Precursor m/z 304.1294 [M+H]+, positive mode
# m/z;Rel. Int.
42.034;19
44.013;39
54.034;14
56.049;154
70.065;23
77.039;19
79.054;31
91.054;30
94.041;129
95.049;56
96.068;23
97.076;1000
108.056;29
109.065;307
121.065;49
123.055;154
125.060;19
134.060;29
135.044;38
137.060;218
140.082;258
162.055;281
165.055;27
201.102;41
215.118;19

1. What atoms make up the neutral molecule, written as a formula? C15H17N3O4
2. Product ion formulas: 162.055 C9H8NO2+; 109.065 C7H9O+; 97.076 C5H9N2+
3. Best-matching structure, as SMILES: COc1ccc(C(NC(=O)c2cc(C)nn2C)C(=O)O)cc1
4. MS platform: Orbitrap ID-X
5. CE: 60% (normalized)
